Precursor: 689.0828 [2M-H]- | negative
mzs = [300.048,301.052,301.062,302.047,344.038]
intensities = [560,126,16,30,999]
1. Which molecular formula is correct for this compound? C12H15N3O5S2
2. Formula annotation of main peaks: 300.048 C11H14N3O3S2-
3. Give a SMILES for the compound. COCCn1cc(NS(=O)(=O)c2cc(C)c(C(=O)O)s2)cn1
4. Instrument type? Bruker timsTOF Pro 2
5. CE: 20 eV
6. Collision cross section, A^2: 235.7
